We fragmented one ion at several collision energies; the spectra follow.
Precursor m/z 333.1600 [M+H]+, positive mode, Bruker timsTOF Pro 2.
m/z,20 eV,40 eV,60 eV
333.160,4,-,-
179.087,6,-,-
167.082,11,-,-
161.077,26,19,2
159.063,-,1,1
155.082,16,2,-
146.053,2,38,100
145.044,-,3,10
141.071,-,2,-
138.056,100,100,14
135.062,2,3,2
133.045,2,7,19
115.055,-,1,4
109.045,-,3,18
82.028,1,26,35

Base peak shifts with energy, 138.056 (C7H8NO2+) first, then 146.053 (C10H7F+) at the top of the ramp.
Based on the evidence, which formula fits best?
C18H21FN2O3
Structure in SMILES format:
CCc1onc(C)c1C(=O)NCC1CCOC1c1ccc(F)cc1
Best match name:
5-ethyl-N-{[(2R,3S)-2-(4-fluorophenyl)oxolan-3-yl]methyl}-3-methyl-1,2-oxazole-4-carboxamide
